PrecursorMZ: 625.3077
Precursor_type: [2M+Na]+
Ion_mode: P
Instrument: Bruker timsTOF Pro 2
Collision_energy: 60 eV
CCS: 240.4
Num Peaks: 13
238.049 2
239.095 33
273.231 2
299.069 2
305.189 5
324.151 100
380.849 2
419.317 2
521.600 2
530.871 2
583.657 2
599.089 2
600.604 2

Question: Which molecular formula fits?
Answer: C17H20FN3O
Question: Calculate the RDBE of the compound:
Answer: 9
